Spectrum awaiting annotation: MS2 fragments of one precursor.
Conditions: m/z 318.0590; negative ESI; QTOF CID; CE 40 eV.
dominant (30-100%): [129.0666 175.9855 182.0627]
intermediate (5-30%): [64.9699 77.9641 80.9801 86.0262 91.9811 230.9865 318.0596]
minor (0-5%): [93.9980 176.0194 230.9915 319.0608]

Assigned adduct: [M-H]-. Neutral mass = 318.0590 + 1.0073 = 319.0663 Da.
A 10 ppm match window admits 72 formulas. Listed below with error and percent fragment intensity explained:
C9H11F2N7O2S -0.1 ppm, 97%
C11H17N3O4S2 +0.7 ppm, 97%
C10H15FN5O2PS -1.7 ppm, 97%
C8H18FN3O5S2 -2.9 ppm, 92%
C7H16F2N5O3PS -5.3 ppm, 96%
Parsimony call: C11H17N3O4S2 (+0.7 ppm, RDBE 5) beats C9H11F2N7O2S, which covers the fragments equally but needs more heteroatom kinds.
Can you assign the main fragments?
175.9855 C5H6NO2S2-, loss of C6H10N2O2
129.0666 C5H9N2O2-, loss of C6H7NO2S2
91.9811 CH2NO2S-, loss of C10H14N2O2S
86.0262 C3H4NO2-, loss of C8H12N2O2S2
80.9801 C4HS-, loss of C7H15N3O4S
77.9641 NO2S-, loss of C11H16N2O2S
64.9699 HO2S-, loss of C11H15N3O2S
Substructure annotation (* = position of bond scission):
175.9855 *c1ccc(S(=O)(=O)NC)s1
129.0666 *NC(=O)N1CCOCC1
91.9811 *S(=O)(=O)NC
80.9801 *c1ccc(*)s1
Match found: C11H17N3O4S2 / CNS(=O)(=O)c1ccc(CNC(=O)N2CCOCC2)s1
